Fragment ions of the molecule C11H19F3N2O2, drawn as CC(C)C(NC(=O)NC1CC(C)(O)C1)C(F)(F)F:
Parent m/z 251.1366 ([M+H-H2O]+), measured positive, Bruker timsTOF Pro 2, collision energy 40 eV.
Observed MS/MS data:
strong (>30%): 84.0808 [C5H10N+]
medium (5-30%): 65.0378 [C5H5+] 67.0544 [C5H7+] 77.0198
weak (<5%): 85.0471 96.0442 [C5H6NO+] 177.0493
CCS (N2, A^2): 150.4
